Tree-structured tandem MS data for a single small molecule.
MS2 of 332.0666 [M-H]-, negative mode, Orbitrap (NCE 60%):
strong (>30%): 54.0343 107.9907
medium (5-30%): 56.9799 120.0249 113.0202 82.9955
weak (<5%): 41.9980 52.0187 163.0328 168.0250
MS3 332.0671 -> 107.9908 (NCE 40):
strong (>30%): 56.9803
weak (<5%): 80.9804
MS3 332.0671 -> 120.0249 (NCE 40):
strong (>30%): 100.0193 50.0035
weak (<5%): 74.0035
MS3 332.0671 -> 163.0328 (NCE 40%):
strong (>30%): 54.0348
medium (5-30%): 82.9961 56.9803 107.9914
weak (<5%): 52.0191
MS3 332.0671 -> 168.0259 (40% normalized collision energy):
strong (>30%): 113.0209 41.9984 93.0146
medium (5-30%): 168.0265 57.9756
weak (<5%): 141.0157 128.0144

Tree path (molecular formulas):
C16H12F2N3OS- -(C9H9FN2OS)-> C7H3FN-
C16H12F2N3OS- -(C8H5F2NO)-> C8H7N2S-
- What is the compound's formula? C16H13F2N3OS
- Annotated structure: Cn1nc(-c2cccs2)cc1C(=O)NCc1ccc(F)cc1F
